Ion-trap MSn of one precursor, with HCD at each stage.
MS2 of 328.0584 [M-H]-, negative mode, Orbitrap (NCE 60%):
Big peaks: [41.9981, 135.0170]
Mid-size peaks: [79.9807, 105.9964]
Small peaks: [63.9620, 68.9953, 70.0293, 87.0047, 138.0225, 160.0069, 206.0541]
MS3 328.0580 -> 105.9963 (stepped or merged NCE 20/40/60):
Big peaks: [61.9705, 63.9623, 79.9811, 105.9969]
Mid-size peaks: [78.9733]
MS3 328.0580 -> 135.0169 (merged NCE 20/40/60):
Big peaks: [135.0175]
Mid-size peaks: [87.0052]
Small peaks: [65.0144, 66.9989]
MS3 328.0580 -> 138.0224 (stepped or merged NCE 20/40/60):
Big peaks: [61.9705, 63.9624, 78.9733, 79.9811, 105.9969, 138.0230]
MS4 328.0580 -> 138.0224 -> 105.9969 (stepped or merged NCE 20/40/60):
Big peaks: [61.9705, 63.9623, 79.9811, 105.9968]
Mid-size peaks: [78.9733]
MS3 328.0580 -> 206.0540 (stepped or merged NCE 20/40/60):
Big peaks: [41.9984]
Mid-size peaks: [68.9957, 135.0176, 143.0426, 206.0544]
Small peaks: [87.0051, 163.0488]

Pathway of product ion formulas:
C10H13F3N3O4S- -(C8H9F3N2O2)-> C2H4NO2S-
C10H13F3N3O4S- -(C6H11NO4S)-> C4H2F3N2-
C10H13F3N3O4S- -(C7H5F3N2O)-> C3H8NO3S- -(CH4O)-> C2H4NO2S-
{"formula": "C10H14F3N3O4S", "smiles": "COCCS(=O)(=O)NC(=O)C(C)n1ccc(C(F)(F)F)n1"}
